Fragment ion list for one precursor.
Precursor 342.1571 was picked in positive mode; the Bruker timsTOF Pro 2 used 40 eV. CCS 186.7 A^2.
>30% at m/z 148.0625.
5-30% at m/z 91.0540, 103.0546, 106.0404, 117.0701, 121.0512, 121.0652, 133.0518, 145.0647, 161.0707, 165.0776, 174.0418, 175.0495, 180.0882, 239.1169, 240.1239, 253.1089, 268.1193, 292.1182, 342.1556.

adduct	[M+H]+
neutral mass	341.1488
precursor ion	C17H20N5O3+
fragments	148.0625 C6H6N5+; 121.0652 C8H9O+; 117.0701 C9H9+
formula	C17H19N5O3
smiles	COCc1ncc(-c2noc(CC(O)Cc3ccccc3)n2)c(N)n1
